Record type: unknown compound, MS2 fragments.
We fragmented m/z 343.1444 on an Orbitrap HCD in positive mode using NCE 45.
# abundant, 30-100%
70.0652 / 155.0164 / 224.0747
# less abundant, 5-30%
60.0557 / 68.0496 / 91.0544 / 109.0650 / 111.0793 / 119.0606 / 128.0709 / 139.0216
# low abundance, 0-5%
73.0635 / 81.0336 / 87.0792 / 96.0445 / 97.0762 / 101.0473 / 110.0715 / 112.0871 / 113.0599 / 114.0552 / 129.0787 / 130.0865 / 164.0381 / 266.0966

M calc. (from [M+H]+): 343.1444 - 1.0073 = 342.1371 Da
Formula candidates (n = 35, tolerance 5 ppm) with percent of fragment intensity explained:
C13H20FN6O2P +0.5 ppm, 72%
C9H17F3N8O3 -1.3 ppm, 44%
C12H16F2N8O2 +2.0 ppm, 98%
C19H19FN2O3 -2.5 ppm, 64%
C14H22N4O4S +2.8 ppm, 100%
With C14H22N4O4S, the peak at m/z 139.0216 becomes C7H7OS+; with C12H16F2N8O2 it stays unassigned.
Best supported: C14H22N4O4S, mass error +2.8 ppm, RDBE 6.
Assigned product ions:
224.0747 C11H14NO2S+, loss of C3H9N3O2
155.0164 C7H7O2S+, loss of C7H16N4O2
128.0709 C6H10NO2+, loss of C8H13N3O2S
111.0793 C5H9N3+, loss of C9H14NO4S
91.0544 C7H7+, loss of C7H16N4O4S
70.0652 C4H8N+, loss of C10H15N3O4S
68.0496 C4H6N+, loss of C10H17N3O4S
Putative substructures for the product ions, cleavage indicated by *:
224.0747 *CCCC(*)NS(=O)(=O)c1ccc(C)cc1
155.0164 *S(=O)(=O)c1ccc(C)cc1
128.0709 *CCCC(N*)C(=O)OC
111.0793 *C(*)CCCN=C(N)N
Confirmed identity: Tame, C14H22N4O4S, COC(=O)C(CCCN=C(N)N)NS(=O)(=O)c1ccc(C)cc1
